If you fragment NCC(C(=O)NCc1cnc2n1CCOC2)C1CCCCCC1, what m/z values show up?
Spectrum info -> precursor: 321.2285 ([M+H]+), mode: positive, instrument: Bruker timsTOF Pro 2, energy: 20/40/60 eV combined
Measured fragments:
strong (>30%): 137.072 321.229
medium (5-30%): 125.072 109.077 154.098
weak (<5%): 168.139 81.046
CCS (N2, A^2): 182.3
